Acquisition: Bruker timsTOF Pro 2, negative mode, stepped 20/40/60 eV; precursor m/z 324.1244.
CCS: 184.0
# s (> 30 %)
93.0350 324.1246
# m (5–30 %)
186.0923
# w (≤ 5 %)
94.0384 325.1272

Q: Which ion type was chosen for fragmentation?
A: [M-H]-
Q: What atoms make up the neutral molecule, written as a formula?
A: C19H19NO4
Q: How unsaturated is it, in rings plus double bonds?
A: 11
Q: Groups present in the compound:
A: carboxylic acid; amide; benzene ring; pyrrolidine
Q: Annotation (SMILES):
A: c1(OCc2ccc(C(=O)N3CCCC3C(=O)O)cc2)ccccc1
